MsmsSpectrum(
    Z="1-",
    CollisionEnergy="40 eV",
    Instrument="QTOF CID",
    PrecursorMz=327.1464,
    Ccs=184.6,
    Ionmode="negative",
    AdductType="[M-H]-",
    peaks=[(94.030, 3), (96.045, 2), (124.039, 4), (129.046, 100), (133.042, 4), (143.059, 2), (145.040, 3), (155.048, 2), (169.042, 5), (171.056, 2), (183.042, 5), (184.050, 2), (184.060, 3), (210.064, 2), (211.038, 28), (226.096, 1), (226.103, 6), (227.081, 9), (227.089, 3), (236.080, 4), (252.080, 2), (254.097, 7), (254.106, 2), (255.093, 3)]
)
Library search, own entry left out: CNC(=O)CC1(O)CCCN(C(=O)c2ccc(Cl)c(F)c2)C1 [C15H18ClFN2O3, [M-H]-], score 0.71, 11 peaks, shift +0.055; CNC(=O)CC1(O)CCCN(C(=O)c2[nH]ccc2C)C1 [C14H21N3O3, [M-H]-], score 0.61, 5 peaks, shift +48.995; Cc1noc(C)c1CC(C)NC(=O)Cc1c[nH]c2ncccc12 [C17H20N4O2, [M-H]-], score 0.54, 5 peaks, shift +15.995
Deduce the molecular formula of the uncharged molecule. C17H20N4O3
Translate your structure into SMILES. CNC(=O)CC1(O)CCCN(C(=O)c2ccnc3ccncc23)C1
